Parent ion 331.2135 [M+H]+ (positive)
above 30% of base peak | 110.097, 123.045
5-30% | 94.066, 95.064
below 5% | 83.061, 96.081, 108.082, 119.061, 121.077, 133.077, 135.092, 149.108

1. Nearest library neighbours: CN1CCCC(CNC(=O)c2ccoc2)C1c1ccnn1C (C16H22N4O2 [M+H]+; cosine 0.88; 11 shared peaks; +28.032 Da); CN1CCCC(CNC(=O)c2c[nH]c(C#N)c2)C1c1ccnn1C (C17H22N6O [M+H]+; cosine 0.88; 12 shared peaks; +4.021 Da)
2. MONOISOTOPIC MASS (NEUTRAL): 330.2056
3. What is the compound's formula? C18H26N4O2
4. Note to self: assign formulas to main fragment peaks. 149.108 C9H13N2+; 123.045 C7H7O2+; 110.097 C7H12N+; 94.066 C6H8N+
5. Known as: 2,4-dimethyl-N-{[(2R,3S)-1-methyl-2-(1-methyl-1H-pyrazol-5-yl)piperidin-3-yl]methyl}furan-3-carboxamide
6. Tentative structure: Cc1coc(C)c1C(=O)NCC1CCCN(C)C1c1ccnn1C
7. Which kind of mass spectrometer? Bruker timsTOF Pro 2
8. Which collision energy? 60 eV
9. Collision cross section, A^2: 181.4
